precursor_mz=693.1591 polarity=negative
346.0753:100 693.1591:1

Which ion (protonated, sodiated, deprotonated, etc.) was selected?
[2M-H]-
MolecularFormula:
C17H17NO5S
Main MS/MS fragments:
346.0753 C17H16NO5S-
MS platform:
Bruker timsTOF Pro 2
Energy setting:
20 eV
Collision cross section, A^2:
256.5
